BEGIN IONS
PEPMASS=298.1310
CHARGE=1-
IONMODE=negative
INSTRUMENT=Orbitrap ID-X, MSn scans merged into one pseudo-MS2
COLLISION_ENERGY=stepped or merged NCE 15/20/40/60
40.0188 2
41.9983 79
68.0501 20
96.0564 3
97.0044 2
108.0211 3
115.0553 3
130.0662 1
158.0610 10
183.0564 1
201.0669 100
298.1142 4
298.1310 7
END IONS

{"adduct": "[M-H]-", "candidate_formulas": "C15H17N5O2 (+0.2 ppm), C12H21ClF3N3 (+2.2 ppm), C10H20F3N5S (-2.9 ppm), C10H18ClN9 (+3.0 ppm), C9H23Cl2N7 (-3.1 ppm); 12 CHNOPSFCl formulas within 5 ppm", "formula": "C15H17N5O2", "fragments": "201.0669 C11H9N2O2-, 158.0610 C10H8NO-, 96.0564 C4H6N3-, 41.9983 CNO-", "diagnostic_ions": "41.9983 = cyanate", "groups": "amide, benzene ring", "smiles": "CCn1nncc1C(=O)N1Cc2ccccc2CC1C(N)=O"}
